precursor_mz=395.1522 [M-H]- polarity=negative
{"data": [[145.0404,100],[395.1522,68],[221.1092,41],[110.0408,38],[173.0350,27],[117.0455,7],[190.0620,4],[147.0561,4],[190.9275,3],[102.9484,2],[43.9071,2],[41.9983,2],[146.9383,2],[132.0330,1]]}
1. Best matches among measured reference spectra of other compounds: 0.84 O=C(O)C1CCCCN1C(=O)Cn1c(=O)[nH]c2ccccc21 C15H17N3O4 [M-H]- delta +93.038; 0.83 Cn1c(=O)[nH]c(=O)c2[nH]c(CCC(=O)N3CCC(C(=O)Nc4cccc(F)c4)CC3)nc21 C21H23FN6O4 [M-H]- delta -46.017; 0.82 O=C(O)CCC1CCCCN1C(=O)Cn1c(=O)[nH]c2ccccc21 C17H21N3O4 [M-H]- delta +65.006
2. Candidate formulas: C21H21FN4O3 (-0.7 ppm), C14H21FN10OS (-2.5 ppm), C20H28O6S (-3.0 ppm), C19H21ClN8 (+4.3 ppm), C10H24ClF3N8O3 (-4.3 ppm); 61 CHNOPSFCl formulas within 5 ppm
3. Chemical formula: C21H21FN4O3
4. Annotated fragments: 221.1092 C12H14FN2O-; 173.0350 C9H5N2O2-; 145.0404 C8H5N2O-; 117.0455 C7H5N2-; 110.0408 C6H5FN-
5. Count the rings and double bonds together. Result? 13
6. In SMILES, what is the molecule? O=C(Nc1cccc(F)c1)C1CCN(C(=O)Cn2c(=O)[nH]c3ccccc32)CC1
7. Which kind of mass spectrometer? Orbitrap ID-X
8. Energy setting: NCE 20/45/60 merged
